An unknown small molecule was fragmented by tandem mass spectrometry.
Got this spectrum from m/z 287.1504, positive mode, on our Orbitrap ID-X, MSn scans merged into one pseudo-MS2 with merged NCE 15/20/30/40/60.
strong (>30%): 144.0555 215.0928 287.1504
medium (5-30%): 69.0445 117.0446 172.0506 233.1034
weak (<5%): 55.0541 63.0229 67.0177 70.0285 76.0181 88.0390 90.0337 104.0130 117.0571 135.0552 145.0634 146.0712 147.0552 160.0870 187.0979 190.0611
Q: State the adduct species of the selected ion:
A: [M+H]+
Q: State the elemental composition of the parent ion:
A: C15H19N4O2+
Q: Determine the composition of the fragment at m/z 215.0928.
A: C11H11N4O+
Q: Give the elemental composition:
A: C15H18N4O2
Q: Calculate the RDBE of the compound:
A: 9
Q: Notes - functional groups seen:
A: amide; pyridine; pyrazole
Q: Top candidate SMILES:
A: CC1CCOCCN1C(=O)c1ccnc(-n2cccn2)c1
